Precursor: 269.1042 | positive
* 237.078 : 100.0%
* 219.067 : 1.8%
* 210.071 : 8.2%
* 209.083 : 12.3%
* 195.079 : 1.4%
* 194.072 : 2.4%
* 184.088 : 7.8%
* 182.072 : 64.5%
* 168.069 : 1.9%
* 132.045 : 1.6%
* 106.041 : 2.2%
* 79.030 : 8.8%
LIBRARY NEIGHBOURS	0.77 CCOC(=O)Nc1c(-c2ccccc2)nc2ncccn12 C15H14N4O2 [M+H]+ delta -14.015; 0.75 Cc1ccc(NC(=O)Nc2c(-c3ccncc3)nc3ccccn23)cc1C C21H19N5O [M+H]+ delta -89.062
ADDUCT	[M+H]+
CANDIDATE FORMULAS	C11H21FO2S2 (+0.8 ppm), C14H12N4O2 (+3.3 ppm), C10H17FO7 (+4.1 ppm); 22 CHNOPSFCl formulas within 10 ppm
FORMULA	C14H12N4O2
SMILES	COC(=O)Nc1c(-c2ccccc2)nc2ncccn12
NAME	methyl N-{2-phenylimidazo[1,2-a]pyrimidin-3-yl}carbamate
INSTRUMENT	Bruker timsTOF Pro 2
COLLISION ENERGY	40 eV
CCS	158.2
